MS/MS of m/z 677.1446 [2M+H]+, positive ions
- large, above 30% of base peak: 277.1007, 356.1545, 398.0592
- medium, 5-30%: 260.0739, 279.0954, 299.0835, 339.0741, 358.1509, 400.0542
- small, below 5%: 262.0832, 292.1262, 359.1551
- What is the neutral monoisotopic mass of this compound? 338.0685
- MolecularFormula: C13H14N4O5S
- MS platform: Bruker timsTOF Pro 2
- Energy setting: 20 eV
- CCS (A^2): 244.4
